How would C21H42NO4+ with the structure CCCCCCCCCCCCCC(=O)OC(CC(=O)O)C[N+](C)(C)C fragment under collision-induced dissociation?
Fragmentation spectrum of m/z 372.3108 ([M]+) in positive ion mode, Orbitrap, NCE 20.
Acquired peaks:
372.3103;999 <C21H42NO4+>,85.0282;363 <C4H5O2+>,313.2374;130 <C18H33O4+>,60.0806;89 <C3H10N+>,211.2056;33 <C14H27O+>
